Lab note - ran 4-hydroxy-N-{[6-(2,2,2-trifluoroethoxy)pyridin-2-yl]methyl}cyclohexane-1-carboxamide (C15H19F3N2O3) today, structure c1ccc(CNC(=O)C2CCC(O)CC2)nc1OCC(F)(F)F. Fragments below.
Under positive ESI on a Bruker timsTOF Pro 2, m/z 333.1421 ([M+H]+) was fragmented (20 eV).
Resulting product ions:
strong (>30%): 207.075 [C8H10F3N2O+] 333.142 [C15H20F3N2O3+]
medium (5-30%): 81.071 [C6H9+] 190.048 [C8H7F3NO+] 315.132 [C15H18F3N2O2+]
weak (<5%): 127.076 [C7H11O2+]
Collision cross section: 175.0
